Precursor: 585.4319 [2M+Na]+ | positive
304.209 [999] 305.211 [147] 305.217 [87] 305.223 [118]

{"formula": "C14H27N5O", "instrument": "Bruker timsTOF Pro 2", "collision_energy": "20 eV", "ccs": "244.2"}
